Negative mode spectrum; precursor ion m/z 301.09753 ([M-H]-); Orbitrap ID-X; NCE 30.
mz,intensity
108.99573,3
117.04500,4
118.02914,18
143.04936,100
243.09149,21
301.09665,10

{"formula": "C19H14N2O2", "smiles": "N#Cc1ccccc1NC(=O)COc1ccc2ccccc2c1"}
